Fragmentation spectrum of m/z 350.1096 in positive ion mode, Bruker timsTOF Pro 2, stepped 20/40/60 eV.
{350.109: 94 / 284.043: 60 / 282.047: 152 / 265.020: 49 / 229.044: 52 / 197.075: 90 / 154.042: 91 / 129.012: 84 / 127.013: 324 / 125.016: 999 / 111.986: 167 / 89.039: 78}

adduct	[M+H]+
candidate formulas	C17H20ClN3OS (+2.2 ppm), C16H25Cl2NOS (-3.1 ppm), C12H26ClFNO3PS (-5.8 ppm), C20H16FN3S (-7.4 ppm), C10H25ClN3O4PS (+9.0 ppm); 85 CHNOPSFCl formulas within 10 ppm
formula	C17H20ClN3OS
diagnostic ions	125.016 = chlorobenzyl
name	2-(aminomethyl)-N-[(2-chlorophenyl)methyl]-N-cyclopentyl-1,3-thiazole-4-carboxamide
smiles	NCc1nc(C(=O)N(Cc2ccccc2Cl)C2CCCC2)cs1
